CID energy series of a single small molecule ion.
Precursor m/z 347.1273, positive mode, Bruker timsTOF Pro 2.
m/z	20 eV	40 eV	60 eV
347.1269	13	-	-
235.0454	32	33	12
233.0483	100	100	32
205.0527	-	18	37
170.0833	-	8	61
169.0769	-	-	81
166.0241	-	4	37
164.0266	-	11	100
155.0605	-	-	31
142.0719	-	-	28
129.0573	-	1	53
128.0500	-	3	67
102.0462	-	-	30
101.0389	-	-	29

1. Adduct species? [M+H]+
2. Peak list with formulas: 233.0483 C12H10ClN2O+; 205.0527 C11H10ClN2+; 170.0833 C11H10N2+; 169.0769 C11H9N2+; 155.0605 C10H7N2+; 129.0573 C9H7N+; 128.0500 C9H6N+
3. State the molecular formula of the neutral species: C17H19ClN4O2
4. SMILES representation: Cc1nn(-c2ccc(C(=O)NC3(C)CCNC3=O)cc2)c(C)c1Cl
5. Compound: 4-(4-chloro-3,5-dimethyl-1H-pyrazol-1-yl)-N-(3-methyl-2-oxopyrrolidin-3-yl)benzamide
